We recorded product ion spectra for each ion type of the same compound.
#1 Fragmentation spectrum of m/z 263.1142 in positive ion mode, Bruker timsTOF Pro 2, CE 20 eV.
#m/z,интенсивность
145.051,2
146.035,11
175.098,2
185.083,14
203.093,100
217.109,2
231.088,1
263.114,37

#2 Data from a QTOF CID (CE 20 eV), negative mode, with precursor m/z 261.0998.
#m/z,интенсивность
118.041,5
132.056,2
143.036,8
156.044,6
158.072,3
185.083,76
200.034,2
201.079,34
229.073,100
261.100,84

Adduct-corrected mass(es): 262.1069 from 263.1142 as [M+H]+; 262.1071 from 261.0998 as [M-H]-.
Formula	C12H14N4O3
Fragments	from the [M-H]- precursor, 229.073 C11H9N4O2-, 201.079 C10H9N4O-, 185.083 C10H9N4-, 143.036 C7H3N4-, 118.041 C6H4N3-
Smiles	CCC(NC(=O)c1ccnc2[nH]cnc12)C(=O)OC
